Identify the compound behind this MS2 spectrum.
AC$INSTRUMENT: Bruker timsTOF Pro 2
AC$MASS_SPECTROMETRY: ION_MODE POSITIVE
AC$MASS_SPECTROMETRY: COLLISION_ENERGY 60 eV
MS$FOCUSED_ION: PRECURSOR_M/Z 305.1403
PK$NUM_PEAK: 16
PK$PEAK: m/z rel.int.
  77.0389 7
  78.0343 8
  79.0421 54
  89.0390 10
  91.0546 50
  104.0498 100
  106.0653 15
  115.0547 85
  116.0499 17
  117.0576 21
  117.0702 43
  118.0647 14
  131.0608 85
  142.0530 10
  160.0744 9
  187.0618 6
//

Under [M+H]+, neutral M equals 305.1403 - 1.0073 = 304.1330 Da.
formula_candidates=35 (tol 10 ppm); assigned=C18H16N4O; error=+2.0 ppm; rdbe=13
Fragment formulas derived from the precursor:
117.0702 C9H9+, loss of C9H8N4O
117.0576 C8H7N+, loss of C10H10N3O
116.0499 C8H6N+, loss of C10H11N3O
115.0547 C9H7+, loss of C9H10N4O
104.0498 C7H6N+, loss of C11H11N3O
91.0546 C7H7+, loss of C11H10N4O
79.0421 C5H5N+, loss of C13H12N3O
Rough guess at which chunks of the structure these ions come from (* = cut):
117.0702 *C1(c2ccccc2)CC1
115.0547 *C1(c2ccccc2)CC1
79.0421 *c1ccncc1
What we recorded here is 1-phenyl-N-[3-(pyridin-4-yl)-1H-pyrazol-5-yl]cyclopropane-1-carboxamide, with formula C18H16N4O and SMILES O=C(Nc1cc(-c2ccncc2)n[nH]1)C1(c2ccccc2)CC1.
